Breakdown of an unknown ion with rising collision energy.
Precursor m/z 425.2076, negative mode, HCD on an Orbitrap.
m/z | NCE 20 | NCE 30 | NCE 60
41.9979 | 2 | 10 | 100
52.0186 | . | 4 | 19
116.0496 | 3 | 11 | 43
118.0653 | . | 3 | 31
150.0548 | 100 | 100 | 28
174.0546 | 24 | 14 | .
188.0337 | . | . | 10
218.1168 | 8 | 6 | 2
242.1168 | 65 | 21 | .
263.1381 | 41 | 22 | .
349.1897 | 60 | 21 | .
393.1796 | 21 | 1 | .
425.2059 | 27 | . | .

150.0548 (C8H8NO2-) rules the low-energy spectrum, and 41.9979 (CNO-) rules the high-energy one.
{"adduct": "[M-H]-", "formula": "C24H30N2O5", "smiles": "C(=O)(OC)C(Cc1ccccc1)NC(=O)C(CC(C)C)NC(=O)c1ccc(OC)cc1"}
